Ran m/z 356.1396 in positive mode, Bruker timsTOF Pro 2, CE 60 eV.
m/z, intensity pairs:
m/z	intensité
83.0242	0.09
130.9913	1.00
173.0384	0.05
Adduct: [M+H]+
Formula: C14H21N5O4S
Groups: methoxy; sulfonamide; pyrrolidine; pyrazole
Smiles: COC1CC(c2nc(C)no2)N(S(=O)(=O)c2cnn(C(C)C)c2)C1
Name: 5-[(2R,4S)-4-methoxy-1-{[1-(propan-2-yl)-1H-pyrazol-4-yl]sulfonyl}pyrrolidin-2-yl]-3-methyl-1,2,4-oxadiazole
